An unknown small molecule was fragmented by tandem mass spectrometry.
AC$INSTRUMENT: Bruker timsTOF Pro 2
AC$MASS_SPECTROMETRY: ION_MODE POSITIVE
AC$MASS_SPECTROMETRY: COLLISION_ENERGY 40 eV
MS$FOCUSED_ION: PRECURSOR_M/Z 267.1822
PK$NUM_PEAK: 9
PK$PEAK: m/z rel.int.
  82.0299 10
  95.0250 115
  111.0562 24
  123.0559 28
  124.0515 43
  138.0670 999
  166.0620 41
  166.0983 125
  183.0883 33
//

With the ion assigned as [M+H]+, the free molecule has mass 267.1822 - 1.0073 = 266.1749.
Formula: C13H22N4O2, +2.4 ppm, RDBE 5 (one of 6 candidates at 10 ppm).
MS2 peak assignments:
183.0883 C7H11N4O2+, loss of C6H12
166.0983 C8H12N3O+, loss of C5H11NO
166.0620 C7H8N3O2+, loss of C6H15N
138.0670 C6H8N3O+, loss of C7H15NO
124.0515 C5H6N3O+, loss of C8H17NO
95.0250 C4H3N2O+, loss of C9H20N2O
Bond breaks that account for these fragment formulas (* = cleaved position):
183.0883 *NC(=O)CN(C)c1cc(O*)ncn1
166.0983 *CN(C)c1cc(OCC)ncn1
166.0620 *Oc1cc(N(C)CC(*)=O)ncn1
124.0515 *Oc1cc(N(*)C)ncn1
We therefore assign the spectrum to CCOc1cc(N(C)CC(=O)NC(C)(C)C)ncn1, a compound of formula C13H22N4O2.
